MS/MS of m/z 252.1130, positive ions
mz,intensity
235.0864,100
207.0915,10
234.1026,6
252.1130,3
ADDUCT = [M+H]+
FORMULA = C15H13N3O
PRECURSOR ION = C15H14N3O+
FRAGMENTS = 235.0864 C15H11N2O+; 234.1026 C15H12N3+; 207.0915 C14H11N2+
SMILES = NC1N=C(c2ccccc2)c2ccccc2NC1=O
INSTRUMENT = Orbitrap ID-X
COLLISION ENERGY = NCE 15%
